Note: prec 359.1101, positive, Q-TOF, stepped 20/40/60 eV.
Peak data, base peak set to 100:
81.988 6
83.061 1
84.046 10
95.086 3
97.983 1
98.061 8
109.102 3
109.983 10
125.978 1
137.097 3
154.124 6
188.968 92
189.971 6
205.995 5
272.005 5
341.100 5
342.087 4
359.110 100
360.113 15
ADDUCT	[M+H]+
NEUTRAL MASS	358.1021
FORMULA	C15H22N2O4S2
RDBE	6
GROUPS	amide, lactam, thiophene
SMILES	CC(C)(C)C1NC(=O)CCC1NC(=O)c1cc(S(C)(=O)=O)cs1
NAME	N-[(2S,3R)-2-tert-butyl-6-oxopiperidin-3-yl]-4-methanesulfonylthiophene-2-carboxamide
